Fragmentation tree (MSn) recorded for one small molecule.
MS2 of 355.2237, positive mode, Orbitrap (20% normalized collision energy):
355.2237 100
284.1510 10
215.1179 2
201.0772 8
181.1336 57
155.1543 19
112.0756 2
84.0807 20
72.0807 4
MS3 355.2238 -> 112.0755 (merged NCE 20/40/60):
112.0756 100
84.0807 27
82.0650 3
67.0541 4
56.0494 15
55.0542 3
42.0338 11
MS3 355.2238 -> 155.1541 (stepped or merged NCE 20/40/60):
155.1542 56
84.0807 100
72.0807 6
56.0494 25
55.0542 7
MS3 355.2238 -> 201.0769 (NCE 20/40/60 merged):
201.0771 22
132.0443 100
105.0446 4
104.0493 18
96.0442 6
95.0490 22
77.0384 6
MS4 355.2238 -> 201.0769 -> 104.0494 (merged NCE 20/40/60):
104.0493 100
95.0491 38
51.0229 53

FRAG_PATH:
C19H27N6O+ -(C13H17N5)-> C6H10NO+
C19H27N6O+ -(C10H8N4O)-> C9H19N2+
C19H27N6O+ -(C9H18N2)-> C10H9N4O+ -(C3H3N3O)-> C7H6N+
{"adduct": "[M+H]+", "formula": "C19H26N6O", "smiles": "O=C(Nc1cccc(Cn2cncn2)c1)N1CCCC(N2CCCC2)C1"}
